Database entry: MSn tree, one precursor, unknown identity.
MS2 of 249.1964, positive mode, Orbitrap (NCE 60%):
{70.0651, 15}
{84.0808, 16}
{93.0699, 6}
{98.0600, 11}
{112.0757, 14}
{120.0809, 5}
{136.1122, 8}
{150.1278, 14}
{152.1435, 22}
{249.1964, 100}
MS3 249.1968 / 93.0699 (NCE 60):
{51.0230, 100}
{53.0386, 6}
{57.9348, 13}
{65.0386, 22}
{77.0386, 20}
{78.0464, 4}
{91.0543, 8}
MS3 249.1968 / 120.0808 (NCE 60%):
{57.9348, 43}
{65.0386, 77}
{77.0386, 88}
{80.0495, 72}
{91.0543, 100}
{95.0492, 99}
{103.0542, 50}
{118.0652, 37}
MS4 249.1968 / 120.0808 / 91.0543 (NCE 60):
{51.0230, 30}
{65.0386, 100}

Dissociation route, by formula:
C15H25N2O+, minus C8H16N2O gives C7H9+
C15H25N2O+, minus C7H15NO gives C8H10N+, minus CH3N gives C7H7+
Adduct	[M+H]+
Formula	C15H24N2O
Class	Alkaloids and derivatives > Lupin alkaloids > Matrine alkaloids
Smiles	C1CC(=O)N2CC3CCCN4CCCC(C34)C2C1
Main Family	Fabaceae
